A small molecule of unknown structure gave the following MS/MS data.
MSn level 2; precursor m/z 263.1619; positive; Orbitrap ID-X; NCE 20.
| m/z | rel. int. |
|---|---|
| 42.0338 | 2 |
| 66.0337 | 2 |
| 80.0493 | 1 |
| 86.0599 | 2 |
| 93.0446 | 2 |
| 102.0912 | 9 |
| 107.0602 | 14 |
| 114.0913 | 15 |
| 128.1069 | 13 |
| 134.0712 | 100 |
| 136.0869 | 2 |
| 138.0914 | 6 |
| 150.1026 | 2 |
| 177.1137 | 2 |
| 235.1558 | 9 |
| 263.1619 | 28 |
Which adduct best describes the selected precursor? [M+H]+. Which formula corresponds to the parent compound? C12H18N6O. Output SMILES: CC1COCCN1Cc1cn(-c2cnn(C)c2)nn1.
